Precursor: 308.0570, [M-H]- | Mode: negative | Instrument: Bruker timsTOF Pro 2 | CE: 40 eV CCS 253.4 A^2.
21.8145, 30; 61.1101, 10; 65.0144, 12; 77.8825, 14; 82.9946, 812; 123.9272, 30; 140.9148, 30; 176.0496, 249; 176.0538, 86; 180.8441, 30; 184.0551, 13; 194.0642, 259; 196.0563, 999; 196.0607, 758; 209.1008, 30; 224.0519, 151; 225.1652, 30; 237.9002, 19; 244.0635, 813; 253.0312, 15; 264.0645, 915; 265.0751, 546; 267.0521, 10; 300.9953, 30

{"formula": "C12H14F3NO3S", "fragments": "194.0642 C10H12NOS-; 176.0538 C10H10NS-", "smiles": "C(NC(=O)c1ccc(C(=O)O)s1)(C(C)CC)C(F)(F)F"}
